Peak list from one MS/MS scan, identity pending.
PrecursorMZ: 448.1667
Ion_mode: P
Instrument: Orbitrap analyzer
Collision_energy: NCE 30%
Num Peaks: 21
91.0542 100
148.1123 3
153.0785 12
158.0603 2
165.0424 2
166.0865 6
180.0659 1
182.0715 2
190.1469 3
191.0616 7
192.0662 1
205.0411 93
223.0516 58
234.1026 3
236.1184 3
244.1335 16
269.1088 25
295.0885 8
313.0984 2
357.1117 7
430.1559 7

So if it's [M+H]+, the molecule itself is 448.1667 - 1.0073 = 447.1594 Da.
Accurate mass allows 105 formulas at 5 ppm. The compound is C25H22FN3O4 (0.0 ppm, 16 rings plus double bonds).
The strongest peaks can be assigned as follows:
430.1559 C25H21FN3O3+, loss of water (H2O)
295.0885 C17H12FN2O2+, loss of C8H11NO2
269.1088 C16H14FN2O+, loss of C9H9NO3
205.0411 C10H6FN2O2+, loss of C15H17NO2
191.0616 C10H8FN2O+, loss of C15H15NO3
153.0785 C8H11NO2+, loss of C17H12FN2O2
91.0542 C7H7+, loss of C18H16FN3O4; benzyl/tropylium
So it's COc1ccc(OC)c(NC(=O)c2nn(-c3ccc(F)cc3)cc2OCc2ccccc2)c1, which fits C25H22FN3O4.
